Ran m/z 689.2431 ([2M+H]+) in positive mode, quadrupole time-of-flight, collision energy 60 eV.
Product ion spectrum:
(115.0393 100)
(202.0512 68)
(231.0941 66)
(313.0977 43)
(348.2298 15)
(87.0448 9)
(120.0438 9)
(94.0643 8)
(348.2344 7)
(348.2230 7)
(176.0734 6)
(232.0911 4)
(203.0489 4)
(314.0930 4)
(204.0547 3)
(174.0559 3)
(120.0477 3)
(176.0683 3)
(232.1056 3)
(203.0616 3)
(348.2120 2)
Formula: C18H17FN2O4
Top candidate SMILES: COC(=O)CCC(=O)Nc1cccc(C(=O)Nc2cccc(F)c2)c1
